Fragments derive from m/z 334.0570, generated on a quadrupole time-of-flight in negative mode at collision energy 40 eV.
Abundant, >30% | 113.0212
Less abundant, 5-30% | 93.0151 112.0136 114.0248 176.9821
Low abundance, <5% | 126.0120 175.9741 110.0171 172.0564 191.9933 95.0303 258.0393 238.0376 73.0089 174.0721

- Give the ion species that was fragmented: [M-H]-
- Mass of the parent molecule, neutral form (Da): 335.0639
- Formula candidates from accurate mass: C11H24Cl2NO2PS (+0.1 ppm), C13H15F2NO5S (+1.1 ppm), C13H12F3NO6 (+7.8 ppm); 85 CHNOPSFCl formulas within 10 ppm
- Formula: C13H15F2NO5S
- Main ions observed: 113.0212 C6H3F2-, 112.0136 C6H2F2-, 93.0151 C6H2F-
- Substructures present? carboxylic acid, methoxy, sulfonamide, benzene ring, pyrrolidine, aryl fluoride
- Which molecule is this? 1-(2,3-difluorobenzenesulfonyl)-2-(methoxymethyl)pyrrolidine-2-carboxylic acid
- Assigned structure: COCC1(C(=O)O)CCCN1S(=O)(=O)c1cccc(F)c1F
